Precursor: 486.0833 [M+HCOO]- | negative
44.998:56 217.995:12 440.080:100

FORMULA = C18H23N3O4S3
GROUPS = amide; sulfonamide; piperidine; thiophene
SMILES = CN(C)C(=O)c1csc(S(=O)(=O)N2CCC(C(=O)NCc3cccs3)CC2)c1
NAME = 1-{[4-(DIMETHYLCARBAMOYL)THIOPHEN-2-YL]SULFONYL}-N-[(THIOPHEN-2-YL)METHYL]PIPERIDINE-4-CARBOXAMIDE
INSTRUMENT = Orbitrap ID-X
COLLISION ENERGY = NCE 20
